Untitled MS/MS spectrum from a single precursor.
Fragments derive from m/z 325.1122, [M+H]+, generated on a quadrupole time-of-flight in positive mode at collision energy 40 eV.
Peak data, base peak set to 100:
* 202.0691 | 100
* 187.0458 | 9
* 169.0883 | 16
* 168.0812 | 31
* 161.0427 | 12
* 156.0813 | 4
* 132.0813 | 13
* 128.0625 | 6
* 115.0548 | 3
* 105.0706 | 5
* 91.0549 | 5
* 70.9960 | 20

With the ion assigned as [M+H]+, the free molecule has mass 325.1122 - 1.0073 = 324.1049.
Formula: C17H16N4OS, +1.4 ppm, RDBE 12 (one of 64 candidates at 10 ppm).
The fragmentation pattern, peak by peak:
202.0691 C12H12NS+, loss of C5H5N3O
187.0458 C11H9NS+, loss of C6H8N3O
105.0706 C8H9+, loss of C9H8N4OS
91.0549 C7H7+, loss of C10H10N4OS; benzyl/tropylium
Fragmentation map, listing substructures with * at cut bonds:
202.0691 *Cc1csc(CCc2ccccc2)n1
187.0458 *c1csc(CCc2ccccc2)n1
105.0706 *CCc1ccccc1
91.0549 *Cc1ccccc1
These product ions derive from O=C(NCc1csc(CCc2ccccc2)n1)c1cnccn1, molecular formula C17H16N4OS.
